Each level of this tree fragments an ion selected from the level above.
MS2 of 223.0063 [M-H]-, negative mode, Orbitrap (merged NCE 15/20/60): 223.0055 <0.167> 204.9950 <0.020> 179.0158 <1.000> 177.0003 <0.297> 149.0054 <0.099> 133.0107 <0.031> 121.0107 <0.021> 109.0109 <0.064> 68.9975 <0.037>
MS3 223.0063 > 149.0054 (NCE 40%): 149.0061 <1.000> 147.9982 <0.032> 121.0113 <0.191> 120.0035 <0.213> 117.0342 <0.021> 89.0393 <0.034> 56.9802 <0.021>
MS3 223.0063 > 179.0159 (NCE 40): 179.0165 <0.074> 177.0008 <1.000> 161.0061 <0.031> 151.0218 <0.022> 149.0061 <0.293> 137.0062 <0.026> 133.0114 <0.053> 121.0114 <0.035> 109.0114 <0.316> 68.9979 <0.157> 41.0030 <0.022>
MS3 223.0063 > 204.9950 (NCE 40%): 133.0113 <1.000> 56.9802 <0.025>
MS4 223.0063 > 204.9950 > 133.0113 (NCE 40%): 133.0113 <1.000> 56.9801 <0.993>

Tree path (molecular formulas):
C10H7O4S- -(CO2)-> C9H7O2S-
C10H7O4S- -(H2O)-> C10H5O3S- -(C2O3)-> C8H5S-
Which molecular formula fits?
C10H8O4S
Give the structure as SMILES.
O=C(O)C(O)c1ccc(O)c2ccsc12
